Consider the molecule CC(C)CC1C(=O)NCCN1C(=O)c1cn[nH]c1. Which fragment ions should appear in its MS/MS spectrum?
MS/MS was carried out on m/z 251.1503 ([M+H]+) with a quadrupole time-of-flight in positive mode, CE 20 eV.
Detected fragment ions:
95.025  7; 129.139  3
138.067  100; 223.156  23
251.150  3
CCS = 159.3
